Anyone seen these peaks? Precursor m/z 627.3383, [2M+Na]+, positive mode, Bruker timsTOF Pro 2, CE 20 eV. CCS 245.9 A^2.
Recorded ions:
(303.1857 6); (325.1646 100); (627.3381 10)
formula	C16H22N4O2
